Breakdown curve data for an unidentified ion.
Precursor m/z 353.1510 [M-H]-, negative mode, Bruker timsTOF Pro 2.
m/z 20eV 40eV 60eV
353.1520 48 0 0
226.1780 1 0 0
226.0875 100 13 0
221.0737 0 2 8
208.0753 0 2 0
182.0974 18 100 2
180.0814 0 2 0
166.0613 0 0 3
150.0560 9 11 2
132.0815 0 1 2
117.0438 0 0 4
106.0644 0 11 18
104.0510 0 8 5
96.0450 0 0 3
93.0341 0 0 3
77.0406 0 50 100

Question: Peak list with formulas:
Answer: 182.0974 C13H12N-; 106.0644 C7H8N-; 77.0406 C6H5-
Question: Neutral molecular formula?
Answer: C20H22N2O4
Question: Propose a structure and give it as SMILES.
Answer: CN(c1ccccc1)c1ccccc1C(=O)N1CCOC(CC(=O)O)C1
